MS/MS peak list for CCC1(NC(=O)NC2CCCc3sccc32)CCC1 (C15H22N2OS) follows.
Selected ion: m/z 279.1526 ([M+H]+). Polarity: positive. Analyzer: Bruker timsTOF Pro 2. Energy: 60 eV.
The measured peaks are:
      m/e       int
   77.039       208
   91.054       260
   97.011      1000
  103.055       480
  104.062       238
  122.019       136
  135.026       231
  137.042       819
